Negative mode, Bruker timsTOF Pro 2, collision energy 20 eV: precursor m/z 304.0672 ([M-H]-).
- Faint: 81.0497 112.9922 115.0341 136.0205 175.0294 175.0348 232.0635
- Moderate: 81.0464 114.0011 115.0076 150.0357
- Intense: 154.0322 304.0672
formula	C13H12FN5OS
precursor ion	C13H11FN5OS-
fragments	150.0357 C8H5FNO-; 115.0076 C2H3N4S-
smiles	Nc1nnc(SCc2nc3cc(F)ccc3o2)n1C1CC1
